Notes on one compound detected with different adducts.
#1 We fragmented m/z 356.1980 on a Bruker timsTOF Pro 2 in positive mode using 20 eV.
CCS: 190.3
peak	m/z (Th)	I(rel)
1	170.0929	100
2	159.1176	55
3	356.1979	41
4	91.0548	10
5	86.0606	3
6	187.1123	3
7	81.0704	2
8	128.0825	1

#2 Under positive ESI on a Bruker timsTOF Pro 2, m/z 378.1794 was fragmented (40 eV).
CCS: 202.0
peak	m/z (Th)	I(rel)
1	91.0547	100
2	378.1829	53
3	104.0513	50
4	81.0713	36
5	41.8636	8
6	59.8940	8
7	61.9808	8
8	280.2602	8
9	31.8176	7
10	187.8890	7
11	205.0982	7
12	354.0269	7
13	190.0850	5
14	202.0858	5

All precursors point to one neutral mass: 355.1907 from 356.1980 as [M+H]+, 355.1902 from 378.1794 as [M+Na]+.
{"formula": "C20H25N3O3", "fragments": "from the [M+H]+ precursor, 170.0929 C7H12N3O2+, 159.1176 C12H15+, 91.0548 C7H7+, 86.0606 C4H8NO+", "smiles": "Cc1nc(C2CN(C(=O)C3CCC(c4ccccc4)CC3)CCO2)no1"}
